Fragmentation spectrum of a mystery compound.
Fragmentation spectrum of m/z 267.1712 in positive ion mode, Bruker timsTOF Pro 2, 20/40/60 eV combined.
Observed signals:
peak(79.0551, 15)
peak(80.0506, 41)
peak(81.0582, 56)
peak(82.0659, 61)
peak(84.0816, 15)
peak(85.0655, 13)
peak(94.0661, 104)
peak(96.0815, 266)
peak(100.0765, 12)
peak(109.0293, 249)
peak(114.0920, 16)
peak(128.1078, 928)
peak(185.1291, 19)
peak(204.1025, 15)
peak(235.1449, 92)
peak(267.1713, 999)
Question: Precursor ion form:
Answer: [M+H]+
Question: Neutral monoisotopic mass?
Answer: 266.1630
Question: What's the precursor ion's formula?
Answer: C14H23N2O3+
Question: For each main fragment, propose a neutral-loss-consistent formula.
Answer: 235.1449 C13H19N2O2+; 128.1078 C7H14NO+; 109.0293 C6H5O2+; 96.0815 C6H10N+; 94.0661 C6H8N+
Question: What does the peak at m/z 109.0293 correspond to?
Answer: C6H5O2+
Question: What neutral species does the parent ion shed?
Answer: CH4O (methanol) to 235.1449
Question: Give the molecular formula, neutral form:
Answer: C14H22N2O3
Question: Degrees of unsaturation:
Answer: 5
Question: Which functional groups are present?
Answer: amide, methoxy, tertiary amine, pyrrolidine, furan
Question: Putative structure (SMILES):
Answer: O(C)C1CC(CN(C)C(=O)c2ccc(C)o2)N(C)C1
